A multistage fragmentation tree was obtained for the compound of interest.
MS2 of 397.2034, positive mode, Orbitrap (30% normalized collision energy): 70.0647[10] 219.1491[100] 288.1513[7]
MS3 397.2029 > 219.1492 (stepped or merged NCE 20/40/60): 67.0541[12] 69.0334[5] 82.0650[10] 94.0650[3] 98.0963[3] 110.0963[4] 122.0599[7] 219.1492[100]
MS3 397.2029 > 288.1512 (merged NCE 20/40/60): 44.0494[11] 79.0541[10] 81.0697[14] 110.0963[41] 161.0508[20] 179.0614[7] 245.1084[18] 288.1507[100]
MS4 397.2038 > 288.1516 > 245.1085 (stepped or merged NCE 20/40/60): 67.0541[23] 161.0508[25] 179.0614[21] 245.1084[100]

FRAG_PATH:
C22H26FN4O2+ -(C9H7FN2O)-> C13H19N2O+
C22H26FN4O2+ -(C6H7NO)-> C16H19FN3O+ -(C2H5N)-> C14H14FN2O+
adduct: [M+H]+
formula: C22H25FN4O2
smiles: Cc1nc2cc(F)ccc2c(=O)n1CC1CCN(Cc2cc(C3CC3)on2)CC1
